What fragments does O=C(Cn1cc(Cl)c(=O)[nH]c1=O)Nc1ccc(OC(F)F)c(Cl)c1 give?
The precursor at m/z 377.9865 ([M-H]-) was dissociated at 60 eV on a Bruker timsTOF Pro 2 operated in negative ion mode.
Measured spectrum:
Minor [<5%]: 65.998, 140.996, 167.984, 243.997 | Moderate [5-30%]: 66.001 | Major [>30%]: 115.991, 144.981
Ion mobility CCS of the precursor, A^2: 179.2
